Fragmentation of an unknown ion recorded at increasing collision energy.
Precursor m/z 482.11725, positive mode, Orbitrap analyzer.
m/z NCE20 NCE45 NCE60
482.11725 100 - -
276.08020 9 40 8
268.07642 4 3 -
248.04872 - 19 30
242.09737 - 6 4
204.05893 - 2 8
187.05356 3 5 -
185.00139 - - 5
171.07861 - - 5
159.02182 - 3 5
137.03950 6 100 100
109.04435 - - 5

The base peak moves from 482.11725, C24H21FN3O5S+, at the lowest energy to 137.03950, C8H6FO+, at the highest.
{"adduct": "[M+H]+", "formula": "C24H20FN3O5S", "smiles": "CCOC(=O)c1sc(N2C(=O)C(=O)C(=C(O)c3ccc(C)c(F)c3)C2c2cccnc2)nc1C"}
